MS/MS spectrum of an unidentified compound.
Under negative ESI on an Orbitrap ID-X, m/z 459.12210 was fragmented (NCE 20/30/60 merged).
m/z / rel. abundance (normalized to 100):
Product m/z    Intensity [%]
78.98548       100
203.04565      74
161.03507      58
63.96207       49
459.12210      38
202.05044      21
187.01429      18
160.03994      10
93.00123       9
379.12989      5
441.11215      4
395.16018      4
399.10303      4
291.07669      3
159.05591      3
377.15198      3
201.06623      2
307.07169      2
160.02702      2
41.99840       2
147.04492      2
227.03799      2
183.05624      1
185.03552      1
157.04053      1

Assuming [M-H]-, subtracting the adduct gives 459.12210 + 1.0073 = 460.1294 Da for the neutral.
Exam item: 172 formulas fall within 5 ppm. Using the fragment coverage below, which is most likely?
C16H25N6O6PS 0.0 ppm, 99%
C17H25ClN6O5S -0.4 ppm, 99%
C22H24N2O7S -2.3 ppm, 99%
Result: C22H24N2O7S (-2.3 ppm, RDBE 12). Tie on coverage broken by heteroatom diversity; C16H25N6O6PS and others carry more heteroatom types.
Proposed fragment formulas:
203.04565 C10H7N2O3-, loss of C12H16O4S
202.05044 C11H8NO3-, loss of C11H15NO4S
161.03507 C8H5N2O2-, loss of C14H18O5S
78.98548 CH3O2S-, loss of C21H20N2O5
63.96207 O2S-, loss of C22H23N2O5
Portions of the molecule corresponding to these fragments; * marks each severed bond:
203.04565 *N1C(=O)c2cccc(NC(C)=O)c2C1=O
161.03507 *Nc1cccc2c1C(=O)N(*)C2=O
78.98548 *S(C)(=O)=O
Compound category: Isoindolines
The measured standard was Apremilast (C22H24N2O7S), SMILES c12c(NC(C)=O)cccc1C(=O)N(C(CS(C)(=O)=O)c1ccc(OC)c(OCC)c1)C2=O.
